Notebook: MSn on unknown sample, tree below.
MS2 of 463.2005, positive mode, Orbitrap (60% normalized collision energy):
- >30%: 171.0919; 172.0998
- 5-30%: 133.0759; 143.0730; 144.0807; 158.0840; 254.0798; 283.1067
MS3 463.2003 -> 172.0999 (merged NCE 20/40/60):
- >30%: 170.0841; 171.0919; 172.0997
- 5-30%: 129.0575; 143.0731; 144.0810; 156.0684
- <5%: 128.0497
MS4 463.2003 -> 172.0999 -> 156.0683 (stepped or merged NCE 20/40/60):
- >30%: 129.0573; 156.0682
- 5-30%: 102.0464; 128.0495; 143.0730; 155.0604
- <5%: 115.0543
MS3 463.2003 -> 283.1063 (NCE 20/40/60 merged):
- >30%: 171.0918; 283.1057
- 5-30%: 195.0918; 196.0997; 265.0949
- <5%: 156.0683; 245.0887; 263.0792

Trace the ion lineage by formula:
C25H27F4N2O2+ -(C14H15F4O2)-> C11H12N2+ -(CH4)-> C10H8N2+
- What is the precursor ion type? [M+H]+
- Formula: C25H26F4N2O2
- What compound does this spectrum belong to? Mapracorat
- Any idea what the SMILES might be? FC(F)(F)C(O)(CNc1cccc2nc(C)ccc12)CC(C)(C)c1cc(F)cc2c1OCC2
